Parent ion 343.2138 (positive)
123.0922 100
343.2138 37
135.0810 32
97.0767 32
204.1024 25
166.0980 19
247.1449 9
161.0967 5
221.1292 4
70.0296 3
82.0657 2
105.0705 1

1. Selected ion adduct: [M+H]+
2. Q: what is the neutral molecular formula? C19H26N4O2
3. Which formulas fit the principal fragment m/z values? 204.1024 C12H14NO2+, 166.0980 C8H12N3O+, 135.0810 C9H11O+, 123.0922 C7H11N2+, 97.0767 C5H9N2+
4. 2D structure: N(C(=O)N1CCCc2cc(OC)ccc2C1)C(C)c1cnn(C)c1C
5. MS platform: Bruker timsTOF Pro 2
6. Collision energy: stepped 20/40/60 eV
7. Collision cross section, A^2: 178.0
